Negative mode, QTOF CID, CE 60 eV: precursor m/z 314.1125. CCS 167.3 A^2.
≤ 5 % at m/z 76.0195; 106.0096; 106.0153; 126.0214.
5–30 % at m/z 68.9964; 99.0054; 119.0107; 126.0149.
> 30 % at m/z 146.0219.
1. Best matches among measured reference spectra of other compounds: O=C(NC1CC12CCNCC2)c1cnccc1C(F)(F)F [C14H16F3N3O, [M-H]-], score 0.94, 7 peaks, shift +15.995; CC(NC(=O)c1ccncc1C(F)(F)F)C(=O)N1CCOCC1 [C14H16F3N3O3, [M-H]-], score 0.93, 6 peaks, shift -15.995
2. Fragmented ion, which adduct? [M-H]-
3. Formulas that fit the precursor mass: C14H16F3N3O2 (+1.0 ppm), C10H26N3O2PS2 (-2.0 ppm), C11H25NO5S2 (+7.5 ppm); 44 CHNOPSFCl formulas within 10 ppm
4. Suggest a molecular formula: C14H16F3N3O2
5. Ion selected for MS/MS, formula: C14H15F3N3O2-
6. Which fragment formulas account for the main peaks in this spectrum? 146.0219 C6H3F3N-; 126.0149 C6H2F2N-; 68.9964 CF3-
7. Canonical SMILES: O=C(NCCC(=O)N1CCCC1)c1cnccc1C(F)(F)F
